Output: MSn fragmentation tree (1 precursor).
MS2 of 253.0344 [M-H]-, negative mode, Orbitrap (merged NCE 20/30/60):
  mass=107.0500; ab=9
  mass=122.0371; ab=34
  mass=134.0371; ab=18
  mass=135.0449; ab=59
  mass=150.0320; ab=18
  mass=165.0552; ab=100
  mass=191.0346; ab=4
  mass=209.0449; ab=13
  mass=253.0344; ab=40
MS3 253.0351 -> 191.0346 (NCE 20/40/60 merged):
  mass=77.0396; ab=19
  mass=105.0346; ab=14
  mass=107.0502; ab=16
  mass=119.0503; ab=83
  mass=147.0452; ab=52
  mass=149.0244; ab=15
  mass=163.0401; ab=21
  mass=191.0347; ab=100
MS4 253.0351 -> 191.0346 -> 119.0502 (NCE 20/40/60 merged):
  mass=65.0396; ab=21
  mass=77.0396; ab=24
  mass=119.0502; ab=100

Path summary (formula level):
C11H9O7- -(CH2O3)-> C10H7O4- -(C2O3)-> C8H7O-
Formula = C11H10O7
Smiles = COc1c(C)c(O)c(C(=O)O)c2c1C(=O)OC2O
Name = (+/-)-strobide B
